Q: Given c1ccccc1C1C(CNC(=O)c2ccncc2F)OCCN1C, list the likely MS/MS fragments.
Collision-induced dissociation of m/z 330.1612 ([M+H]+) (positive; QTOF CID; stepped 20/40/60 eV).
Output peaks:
(190.123) 1.00 = C12H16NO+
(330.162) 0.95 = C18H21FN3O2+
(124.020) 0.65 = C6H3FNO+
(96.025) 0.20 = C5H3FN+
(117.070) 0.19 = C9H9+
(91.054) 0.16 = C7H7+
(144.081) 0.15 = C10H10N+
(178.123) 0.13 = C11H16NO+
Ion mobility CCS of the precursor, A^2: 178.5
